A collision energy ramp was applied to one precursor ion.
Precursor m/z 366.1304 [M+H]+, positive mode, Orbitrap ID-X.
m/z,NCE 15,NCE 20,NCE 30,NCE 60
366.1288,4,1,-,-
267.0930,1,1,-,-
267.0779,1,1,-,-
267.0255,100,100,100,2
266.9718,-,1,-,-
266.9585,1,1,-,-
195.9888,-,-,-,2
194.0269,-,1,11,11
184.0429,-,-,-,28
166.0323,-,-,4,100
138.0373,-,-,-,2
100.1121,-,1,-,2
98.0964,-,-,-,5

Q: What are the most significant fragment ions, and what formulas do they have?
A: 267.0255 C11H11N2O2S2+
Q: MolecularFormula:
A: C17H23N3O2S2
Q: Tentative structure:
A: Cc1sc2nc(SCC(=O)N3CCCCCC3)n(C)c(=O)c2c1C
